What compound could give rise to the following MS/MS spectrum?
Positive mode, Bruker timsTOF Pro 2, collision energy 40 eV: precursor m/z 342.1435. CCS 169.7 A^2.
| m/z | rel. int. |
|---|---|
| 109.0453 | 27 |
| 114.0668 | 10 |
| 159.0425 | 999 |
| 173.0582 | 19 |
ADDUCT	[M+H]+
FORMULA	C16H18F3N3O2
SMILES	CCC(Cc1ccc(C(F)(F)F)cc1)C(=O)NC(C)c1ncon1
NAME	N-[1-(1,2,4-oxadiazol-3-yl)ethyl]-2-{[4-(trifluoromethyl)phenyl]methyl}butanamide
